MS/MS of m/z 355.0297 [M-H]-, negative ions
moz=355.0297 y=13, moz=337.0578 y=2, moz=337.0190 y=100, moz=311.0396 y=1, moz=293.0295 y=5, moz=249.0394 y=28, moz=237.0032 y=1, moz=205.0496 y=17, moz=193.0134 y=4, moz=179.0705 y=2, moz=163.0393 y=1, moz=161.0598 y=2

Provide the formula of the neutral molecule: C14H12O11
Main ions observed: 337.0190 C14H9O10-, 293.0295 C13H9O8-, 249.0394 C12H9O6-, 193.0134 C9H5O5-
Class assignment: Benzene and substituted derivatives
Compound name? (2R)-2-[(3S)-3-carboxy-5,6,7-trihydroxy-1-oxo-3,4-dihydro-1H-2-benzopyran-4-yl]butanedioic acid
SMILES: O=C(O)CC(C(=O)O)C1c2c(cc(O)c(O)c2O)C(=O)OC1C(=O)O
Occurs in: Phyllanthus emblica, Terminalia chebula and 1 more
Instrument: Orbitrap ID-X
Energy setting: NCE 20%
